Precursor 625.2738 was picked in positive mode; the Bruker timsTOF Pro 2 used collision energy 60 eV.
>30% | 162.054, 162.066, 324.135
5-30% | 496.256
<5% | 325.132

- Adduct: [2M+Na]+
- Neutral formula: C16H19N3O3
- Which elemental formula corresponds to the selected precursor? C32H38N6NaO6+
- Any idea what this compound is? 2-[2-methoxy-4-(prop-2-en-1-yl)phenoxy]-N-(1-methyl-1H-pyrazol-3-yl)acetamide
- Structural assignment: C=CCc1ccc(OCC(=O)Nc2ccn(C)n2)c(OC)c1
